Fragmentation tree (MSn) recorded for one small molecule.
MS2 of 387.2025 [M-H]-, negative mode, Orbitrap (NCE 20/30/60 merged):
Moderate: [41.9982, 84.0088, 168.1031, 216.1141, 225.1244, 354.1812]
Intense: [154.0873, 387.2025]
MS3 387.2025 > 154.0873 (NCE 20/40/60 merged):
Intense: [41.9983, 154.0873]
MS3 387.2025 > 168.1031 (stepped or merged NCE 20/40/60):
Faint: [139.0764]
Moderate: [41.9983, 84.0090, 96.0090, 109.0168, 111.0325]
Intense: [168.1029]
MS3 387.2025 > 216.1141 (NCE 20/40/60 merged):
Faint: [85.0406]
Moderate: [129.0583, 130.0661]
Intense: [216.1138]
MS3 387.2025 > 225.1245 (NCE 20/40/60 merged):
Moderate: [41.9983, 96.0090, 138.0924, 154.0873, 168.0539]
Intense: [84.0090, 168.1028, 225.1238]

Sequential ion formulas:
C20H27N4O4- -(C12H15N3O2)-> C8H12NO2-
C20H27N4O4- -(C11H13N3O2)-> C9H14NO2-
C20H27N4O4- -(C8H13NO3)-> C12H14N3O-
C20H27N4O4- -(C9H10N2O)-> C11H17N2O3-
Formula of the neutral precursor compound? C20H28N4O4. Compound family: Carboxylic acids and derivatives / Amino acids, peptides, and analogues. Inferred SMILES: CNC(=O)C(Cc1c[nH]c2ccccc12)NC(=O)C(CC(=O)NO)CC(C)C. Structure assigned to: Ilomastat.
